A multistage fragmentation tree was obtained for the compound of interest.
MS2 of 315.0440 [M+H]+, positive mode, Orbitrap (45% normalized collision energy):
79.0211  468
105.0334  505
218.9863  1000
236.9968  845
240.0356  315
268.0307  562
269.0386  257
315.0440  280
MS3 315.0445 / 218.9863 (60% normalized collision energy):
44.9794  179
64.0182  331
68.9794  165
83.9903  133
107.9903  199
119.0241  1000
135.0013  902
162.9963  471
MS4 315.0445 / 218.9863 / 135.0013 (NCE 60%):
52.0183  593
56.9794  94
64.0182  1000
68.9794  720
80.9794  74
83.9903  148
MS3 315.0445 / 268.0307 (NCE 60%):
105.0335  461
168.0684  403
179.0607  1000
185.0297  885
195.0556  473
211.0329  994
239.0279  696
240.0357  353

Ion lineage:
C15H11N2O4S+, minus C6H8O gives C9H3N2O3S+, minus C3O3 gives C6H3N2S+
C15H11N2O4S+, minus CH3O2 gives C14H8N2O2S+
Based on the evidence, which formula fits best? C15H10N2O4S
Structure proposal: OC(=O)c1cc2c(N)c(C(=O)c3ccccc3)sc2[nH]c1=O
